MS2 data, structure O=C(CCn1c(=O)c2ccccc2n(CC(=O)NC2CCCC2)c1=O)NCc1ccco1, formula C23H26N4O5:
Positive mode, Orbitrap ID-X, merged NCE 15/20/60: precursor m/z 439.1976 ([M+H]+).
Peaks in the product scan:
mz,intensity
53.0383,11
55.0176,5
81.0330,91
86.0960,9
110.0596,9
132.0441,33
150.0546,9
163.0498,8
175.0500,43
202.0608,12
203.0448,62
212.0705,5
217.0608,6
255.0762,6
257.0555,8
274.0824,6
326.1136,6
342.1448,80
354.1083,100
439.1975,22
